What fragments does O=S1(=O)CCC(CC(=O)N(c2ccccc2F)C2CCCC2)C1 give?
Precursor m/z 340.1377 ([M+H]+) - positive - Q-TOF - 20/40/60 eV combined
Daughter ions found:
Major, over 30% at m/z 340.138 [C17H23FNO3S+] / 180.119 [C11H15FN+] / 161.027 [C6H9O3S+] / 133.032 [C5H9O2S+].
Moderate, 5 to 30% at m/z 272.076 [C12H15FNO3S+] / 178.067 [C10H9FNO+] / 150.072 [C9H9FN+] / 112.056 [C6H7FN+].
Collision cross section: 174.8
